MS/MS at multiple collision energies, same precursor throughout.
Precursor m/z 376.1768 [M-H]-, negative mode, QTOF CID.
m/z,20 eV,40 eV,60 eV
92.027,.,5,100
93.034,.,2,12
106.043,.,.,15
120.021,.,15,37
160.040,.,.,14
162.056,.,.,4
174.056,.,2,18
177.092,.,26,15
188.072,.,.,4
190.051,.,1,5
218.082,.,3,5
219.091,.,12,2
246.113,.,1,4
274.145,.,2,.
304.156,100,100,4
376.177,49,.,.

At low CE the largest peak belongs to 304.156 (C17H22NO4-); by high CE, 92.027 (C6H4O-) is largest.
Q: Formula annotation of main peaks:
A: 304.156 C17H22NO4-, 219.091 C12H13NO3-, 177.092 C11H13O2-, 174.056 C10H8NO2-, 160.040 C9H6NO2-, 120.021 C7H4O2-, 106.043 C7H6O-, 92.027 C6H4O-
Q: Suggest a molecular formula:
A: C20H27NO6
Q: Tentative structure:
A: C1COCCC1N(CCC(=O)O)C(=O)c1ccc(OCC2CCCO2)cc1
